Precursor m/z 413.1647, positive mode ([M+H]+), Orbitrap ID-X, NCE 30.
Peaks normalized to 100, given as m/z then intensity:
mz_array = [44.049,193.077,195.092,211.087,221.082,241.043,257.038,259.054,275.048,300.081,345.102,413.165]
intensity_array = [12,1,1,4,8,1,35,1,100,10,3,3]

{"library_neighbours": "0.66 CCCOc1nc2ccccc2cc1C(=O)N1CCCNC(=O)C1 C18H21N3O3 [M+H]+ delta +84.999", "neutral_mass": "412.1569", "candidate_formulas": "C21H24N4O3S (+1.2 ppm), C14H18F6N8 (+3.8 ppm), C14H27ClFN6O3P (+4.7 ppm); 84 CHNOPSFCl formulas within 5 ppm", "formula": "C21H24N4O3S", "class": "Organoheterocyclic compounds > Benzimidazoles > Phenylbenzimidazoles", "groups": "amide, sulfonamide, benzene ring, imidazole", "smiles": "CN(CC(=O)NC1CCCC1)S(=O)(=O)c1ccc2nc(-c3ccccc3)[nH]c2c1", "name": "N-CYCLOPENTYL-2-(N-METHYL2-PHENYL-1H-1,3-BENZODIAZOLE-5-SULFONAMIDO)ACETAMIDE"}
